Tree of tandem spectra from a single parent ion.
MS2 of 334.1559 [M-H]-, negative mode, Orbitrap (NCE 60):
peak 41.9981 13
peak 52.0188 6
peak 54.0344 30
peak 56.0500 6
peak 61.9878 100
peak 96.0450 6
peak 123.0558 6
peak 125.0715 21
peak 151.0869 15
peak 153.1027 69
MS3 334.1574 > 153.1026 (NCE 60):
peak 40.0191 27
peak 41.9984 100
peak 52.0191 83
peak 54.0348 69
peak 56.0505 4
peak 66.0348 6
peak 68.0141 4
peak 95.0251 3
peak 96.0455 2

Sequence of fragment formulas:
C17H21FN3O3- -(C9H8FNO2)-> C8H13N2O-
- Assigned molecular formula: C17H22FN3O3
- 2D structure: COc1ccc(CNC(=O)N2CCCC2C(=O)NC2CC2)cc1F
